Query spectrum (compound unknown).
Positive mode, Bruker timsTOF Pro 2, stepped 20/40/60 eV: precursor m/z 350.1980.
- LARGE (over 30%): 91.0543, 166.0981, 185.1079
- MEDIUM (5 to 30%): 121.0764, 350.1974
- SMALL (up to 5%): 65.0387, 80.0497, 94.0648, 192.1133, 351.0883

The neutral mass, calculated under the [M+H]+ assumption, is 350.1980 - 1.0073 = 349.1907 Da.
Searched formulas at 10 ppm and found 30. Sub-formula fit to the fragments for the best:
C20H23N5O +1.3 ppm, 99%
C17H24FN5O2 -1.9 ppm, 99%
C18H28N3O2P -3.4 ppm, 99%
C19H28ClN3O -3.9 ppm, 99%
C17H27N5OS -8.3 ppm, 99%
Tie-break: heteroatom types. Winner C20H23N5O (+1.3 ppm, RDBE 12); runner-up C17H24FN5O2 needs more element kinds.
Breaking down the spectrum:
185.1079 C12H13N2+, loss of C8H11N3O
166.0981 C8H12N3O+, loss of C12H12N2
121.0764 C7H9N2+, loss of C13H15N3O
91.0543 C7H7+, loss of C13H17N5O; benzyl/tropylium
80.0497 C5H6N+, loss of C15H18N4O
The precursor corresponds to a C20H23N5O species with structure CC(NC(=O)N(C)Cc1ccncc1)c1cnn(Cc2ccccc2)c1.
